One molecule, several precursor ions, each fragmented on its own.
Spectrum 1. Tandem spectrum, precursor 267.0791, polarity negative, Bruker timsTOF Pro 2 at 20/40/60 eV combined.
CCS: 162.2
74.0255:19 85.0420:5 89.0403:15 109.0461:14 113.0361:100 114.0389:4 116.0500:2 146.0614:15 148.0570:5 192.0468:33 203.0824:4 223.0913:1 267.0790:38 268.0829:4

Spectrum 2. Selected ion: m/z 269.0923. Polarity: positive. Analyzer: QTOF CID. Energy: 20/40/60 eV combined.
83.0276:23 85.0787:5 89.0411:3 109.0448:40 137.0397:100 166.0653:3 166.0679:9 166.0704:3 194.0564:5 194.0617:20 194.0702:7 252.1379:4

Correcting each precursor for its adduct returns 268.0864 from 267.0791 as [M-H]-; 268.0850 from 269.0923 as [M+H]+.
- Which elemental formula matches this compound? C12H13FN2O4
- Which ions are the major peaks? from the [M-H]- precursor, 192.0468 C10H7FNO2-; 146.0614 C9H8NO-; 113.0361 C4H5N2O2-; 109.0461 C7H6F-; 74.0255 C2H4NO2-
- Enter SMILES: C(=O)(O)CNC(=O)CNC(=O)c1cc(C)ccc1F
